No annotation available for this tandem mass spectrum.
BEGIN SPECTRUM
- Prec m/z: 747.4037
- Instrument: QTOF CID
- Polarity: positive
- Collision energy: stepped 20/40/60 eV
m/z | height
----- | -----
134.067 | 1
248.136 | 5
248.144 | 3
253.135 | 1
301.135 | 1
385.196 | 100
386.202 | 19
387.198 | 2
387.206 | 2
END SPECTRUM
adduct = [2M+Na]+
formula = C17H26N6O3
smiles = CC(C)c1noc(C(NC(=O)NCc2cnn(C)c2)C2CCOCC2)n1
